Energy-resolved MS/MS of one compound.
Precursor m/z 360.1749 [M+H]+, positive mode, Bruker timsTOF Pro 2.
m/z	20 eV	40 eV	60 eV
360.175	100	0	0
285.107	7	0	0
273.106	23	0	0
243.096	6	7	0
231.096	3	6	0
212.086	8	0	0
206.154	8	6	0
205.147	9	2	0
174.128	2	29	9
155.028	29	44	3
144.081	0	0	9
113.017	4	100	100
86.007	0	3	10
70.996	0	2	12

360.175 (C19H26N3O2S+) dominates at low energy and 113.017 (C4H5N2S+) at high energy.
Question: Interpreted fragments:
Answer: 273.106 C15H17N2OS+; 174.128 C12H16N+; 155.028 C6H7N2OS+; 113.017 C4H5N2S+; 86.007 C3H4NS+
Question: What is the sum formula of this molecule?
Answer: C19H25N3O2S
Question: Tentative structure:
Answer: CC(=O)Nc1nc(CN2CC(c3cc(C)ccc3C)OCC2C)cs1
